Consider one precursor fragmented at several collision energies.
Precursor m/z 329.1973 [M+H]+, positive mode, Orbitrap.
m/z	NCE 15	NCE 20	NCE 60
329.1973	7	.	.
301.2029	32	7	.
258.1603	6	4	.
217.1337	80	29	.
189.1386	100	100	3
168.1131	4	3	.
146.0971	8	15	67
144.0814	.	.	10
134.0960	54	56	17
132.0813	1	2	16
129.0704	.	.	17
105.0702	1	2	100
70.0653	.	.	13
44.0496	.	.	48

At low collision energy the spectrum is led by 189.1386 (C12H17N2+); at high energy, 105.0702 (C8H9+) takes over.
formula	C18H24N4O2
smiles	CC(C)c1noc(CN2CCCNC(=O)C2Cc2ccccc2)n1
